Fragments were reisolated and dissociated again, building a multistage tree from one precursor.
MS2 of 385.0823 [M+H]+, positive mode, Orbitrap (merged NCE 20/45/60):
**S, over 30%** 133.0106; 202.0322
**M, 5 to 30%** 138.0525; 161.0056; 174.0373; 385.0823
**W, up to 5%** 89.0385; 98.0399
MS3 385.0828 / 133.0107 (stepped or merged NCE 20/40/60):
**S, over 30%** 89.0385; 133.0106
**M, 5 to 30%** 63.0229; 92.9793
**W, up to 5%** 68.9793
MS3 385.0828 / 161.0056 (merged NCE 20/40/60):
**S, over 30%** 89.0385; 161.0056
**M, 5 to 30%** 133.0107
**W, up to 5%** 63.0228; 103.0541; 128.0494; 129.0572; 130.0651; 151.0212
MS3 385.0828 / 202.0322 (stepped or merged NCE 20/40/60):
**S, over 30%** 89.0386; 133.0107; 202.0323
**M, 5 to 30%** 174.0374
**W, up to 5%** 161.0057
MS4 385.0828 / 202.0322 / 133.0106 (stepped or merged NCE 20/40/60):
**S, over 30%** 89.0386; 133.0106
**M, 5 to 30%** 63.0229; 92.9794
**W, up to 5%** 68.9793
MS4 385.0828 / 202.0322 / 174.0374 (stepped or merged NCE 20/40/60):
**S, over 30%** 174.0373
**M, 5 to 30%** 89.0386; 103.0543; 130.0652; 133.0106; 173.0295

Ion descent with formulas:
C17H16F3N2O3S+, minus C6H8F3NO2 gives C11H8NOS+, minus CO gives C10H8NS+
- Provide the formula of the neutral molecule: C17H15F3N2O3S
- Predicted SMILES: Cc1nc(-c2ccccc2)c(C(=O)N2CC(C(=O)O)C(C(F)(F)F)C2)s1
